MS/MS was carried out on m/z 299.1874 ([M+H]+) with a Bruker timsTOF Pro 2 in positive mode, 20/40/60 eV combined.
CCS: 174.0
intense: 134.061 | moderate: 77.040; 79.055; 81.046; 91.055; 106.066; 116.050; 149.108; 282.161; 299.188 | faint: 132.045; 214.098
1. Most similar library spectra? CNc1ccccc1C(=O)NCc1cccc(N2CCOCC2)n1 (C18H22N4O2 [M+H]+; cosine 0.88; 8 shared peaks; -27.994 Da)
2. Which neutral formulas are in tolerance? C14H23FN4O2 (-1.3 ppm), C17H22N4O (+2.6 ppm), C14H28F2O2S (+7.8 ppm); 17 CHNOPSFCl formulas within 10 ppm
3. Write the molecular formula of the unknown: C17H22N4O
4. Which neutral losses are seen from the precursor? H3N (ammonia) to 282.161
5. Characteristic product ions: 77.040 = phenyl
6. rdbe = 9
7. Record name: N-[(1-cyclopentyl-1H-pyrazol-3-yl)methyl]-2-(methylamino)benzamide
8. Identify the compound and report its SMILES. CNc1ccccc1C(=O)NCc1ccn(C2CCCC2)n1
